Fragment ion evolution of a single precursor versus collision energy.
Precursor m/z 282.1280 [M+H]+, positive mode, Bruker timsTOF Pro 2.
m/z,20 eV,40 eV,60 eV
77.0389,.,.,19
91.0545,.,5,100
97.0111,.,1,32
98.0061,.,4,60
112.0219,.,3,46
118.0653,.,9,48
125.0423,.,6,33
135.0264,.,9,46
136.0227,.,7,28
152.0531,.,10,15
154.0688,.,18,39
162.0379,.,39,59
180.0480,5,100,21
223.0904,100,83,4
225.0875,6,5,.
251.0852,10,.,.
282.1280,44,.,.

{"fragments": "223.0904 C11H15N2OS+, 180.0480 C9H10NOS+, 162.0379 C9H8NS+, 154.0688 C8H12NS+, 152.0531 C8H10NS+, 136.0227 C7H6NS+, 135.0264 C8H7S+, 112.0219 C5H6NS+", "formula": "C13H19N3O2S", "smiles": "CNC(=O)C(C)NC(=O)c1scnc1C1CCCC1"}
